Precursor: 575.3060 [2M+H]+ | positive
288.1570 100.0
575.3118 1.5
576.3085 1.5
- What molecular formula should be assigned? C13H17N7O
- Peak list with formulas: 288.1570 C13H18N7O+
- Instrument: Bruker timsTOF Pro 2
- Energy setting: 20 eV
- CCS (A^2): 222.3
